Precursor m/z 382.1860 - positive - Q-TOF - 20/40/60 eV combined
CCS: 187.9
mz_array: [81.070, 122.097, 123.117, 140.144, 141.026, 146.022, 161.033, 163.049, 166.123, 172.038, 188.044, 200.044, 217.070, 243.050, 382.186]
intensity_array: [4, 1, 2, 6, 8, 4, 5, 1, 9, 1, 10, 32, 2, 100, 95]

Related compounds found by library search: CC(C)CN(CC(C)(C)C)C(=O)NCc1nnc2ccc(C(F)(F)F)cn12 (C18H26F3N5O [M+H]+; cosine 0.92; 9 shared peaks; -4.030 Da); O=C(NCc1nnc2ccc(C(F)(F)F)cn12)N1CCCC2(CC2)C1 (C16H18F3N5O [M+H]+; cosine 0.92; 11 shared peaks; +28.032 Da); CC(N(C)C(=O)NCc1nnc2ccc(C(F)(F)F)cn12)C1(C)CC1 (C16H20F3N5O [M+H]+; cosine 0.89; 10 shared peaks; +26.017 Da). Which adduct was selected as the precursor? [M+H]+. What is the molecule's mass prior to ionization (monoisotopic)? 381.1776. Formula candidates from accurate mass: C18H22F3N5O (+2.8 ppm), C20H23N5O3 (-3.6 ppm), C17H33Cl2N3S (+3.9 ppm), C15H28F5NO2S (+6.9 ppm), C12H27F4N5O2S (-9.0 ppm); 61 CHNOPSFCl formulas within 10 ppm. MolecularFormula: C18H22F3N5O. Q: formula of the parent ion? C18H23F3N5O+. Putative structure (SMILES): O=C(NCc1nnc2ccc(C(F)(F)F)cn12)N1CCCC12CCCCC2.
